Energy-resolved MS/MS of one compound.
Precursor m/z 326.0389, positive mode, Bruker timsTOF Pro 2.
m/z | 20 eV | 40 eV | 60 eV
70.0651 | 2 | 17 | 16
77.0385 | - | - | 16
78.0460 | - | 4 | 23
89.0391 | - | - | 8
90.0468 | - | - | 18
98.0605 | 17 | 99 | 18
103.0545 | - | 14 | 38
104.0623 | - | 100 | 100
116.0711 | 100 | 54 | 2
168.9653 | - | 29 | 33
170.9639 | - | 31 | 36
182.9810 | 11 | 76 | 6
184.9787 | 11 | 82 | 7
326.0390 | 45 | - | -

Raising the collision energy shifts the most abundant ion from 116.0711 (C5H10NO2+) to 104.0623 (C8H8+).
{"adduct": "[M+H]+", "fragments": "182.9810 C8H8Br+, 168.9653 C7H6Br+, 116.0711 C5H10NO2+, 104.0623 C8H8+, 103.0545 C8H7+, 98.0605 C5H8NO+, 90.0468 C7H6+, 78.0460 C6H6+", "formula": "C14H16BrNO3", "smiles": "O=C(O)C1CCN(C(=O)CCc2ccccc2Br)C1", "name": "1-[3-(2-bromophenyl)propanoyl]pyrrolidine-3-carboxylic acid"}
